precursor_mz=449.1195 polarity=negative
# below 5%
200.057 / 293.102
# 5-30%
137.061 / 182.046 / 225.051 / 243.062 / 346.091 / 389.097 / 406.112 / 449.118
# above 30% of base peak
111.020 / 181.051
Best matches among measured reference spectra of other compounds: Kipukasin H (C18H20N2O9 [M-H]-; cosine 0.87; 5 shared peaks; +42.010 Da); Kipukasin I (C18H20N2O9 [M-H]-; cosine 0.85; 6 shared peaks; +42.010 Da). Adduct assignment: [M-H]-. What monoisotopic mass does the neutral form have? 450.1274. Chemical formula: C20H22N2O10. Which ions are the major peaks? 389.097 C18H17N2O8-, 181.051 C9H9O4-, 111.020 C4H3N2O2-. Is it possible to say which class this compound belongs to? Pyrimidine nucleosides. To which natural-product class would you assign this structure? Carbohydrates > Nucleosides > Pyrimidine nucleos(t)ides. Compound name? kipukasin B. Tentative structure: COc1cc(O)cc(C)c1C(=O)OC1C(CO)OC(n2ccc(=O)[nH]c2=O)C1OC(C)=O. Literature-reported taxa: Aspergillus versicolor. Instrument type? Orbitrap ID-X. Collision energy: 20% (normalized).
